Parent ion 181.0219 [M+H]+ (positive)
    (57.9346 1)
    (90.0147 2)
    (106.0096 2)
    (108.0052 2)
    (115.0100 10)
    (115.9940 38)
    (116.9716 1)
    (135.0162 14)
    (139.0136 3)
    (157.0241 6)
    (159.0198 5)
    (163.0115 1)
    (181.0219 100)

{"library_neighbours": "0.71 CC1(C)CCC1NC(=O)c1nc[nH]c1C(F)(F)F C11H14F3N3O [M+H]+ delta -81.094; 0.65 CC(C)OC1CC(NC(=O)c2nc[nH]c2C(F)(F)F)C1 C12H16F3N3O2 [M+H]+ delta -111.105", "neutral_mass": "180.0147", "formula": "C5H3F3N2O2", "neutral_losses": "CH2O2 (formic acid (or H2O + CO)) to 135.0162", "smiles": "O=C(O)c1nc[nH]c1C(F)(F)F", "instrument": "Orbitrap ID-X", "collision_energy": "merged NCE 20/60"}
